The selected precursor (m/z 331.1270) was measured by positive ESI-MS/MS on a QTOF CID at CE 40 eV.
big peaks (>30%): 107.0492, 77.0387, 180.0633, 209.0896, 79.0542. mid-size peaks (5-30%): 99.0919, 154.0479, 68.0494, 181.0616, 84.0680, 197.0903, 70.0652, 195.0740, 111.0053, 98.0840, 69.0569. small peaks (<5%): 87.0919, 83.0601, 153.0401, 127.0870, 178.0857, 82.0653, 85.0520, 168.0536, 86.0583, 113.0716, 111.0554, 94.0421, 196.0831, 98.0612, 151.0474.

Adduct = [M+H]+
Formula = C15H17F3N2O3
Groups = amide, benzene ring, piperazine, trifluoromethyl
Name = 3,3,3-trifluoro-1-[4-(2-phenoxyacetyl)piperazin-1-yl]propan-1-one
Smiles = O=C(COc1ccccc1)N1CCN(C(=O)CC(F)(F)F)CC1
